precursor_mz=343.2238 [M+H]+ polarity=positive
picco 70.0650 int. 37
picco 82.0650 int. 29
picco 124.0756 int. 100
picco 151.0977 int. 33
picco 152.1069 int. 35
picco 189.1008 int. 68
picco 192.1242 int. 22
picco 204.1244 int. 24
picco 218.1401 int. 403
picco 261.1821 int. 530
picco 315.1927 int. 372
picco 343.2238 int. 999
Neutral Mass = 342.2168
Formula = C18H26N6O
Fragments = 315.1927 C16H23N6O+, 261.1821 C13H21N6+, 218.1401 C11H16N5+, 189.1008 C9H11N5+, 124.0756 C7H10NO+
Groups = amide, piperazine, pyrimidine
Smiles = CCCc1cc(N2CCN(C(=O)C3CCC3)CC2)nc2nnc(C)n12
Name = 1-CYCLOBUTANECARBONYL-4-{3-METHYL-5-PROPYL-[1,2,4]TRIAZOLO[4,3-A]PYRIMIDIN-7-YL}PIPERAZINE
Instrument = Orbitrap ID-X, MSn scans merged into one pseudo-MS2
Collision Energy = stepped or merged NCE 20/40/60
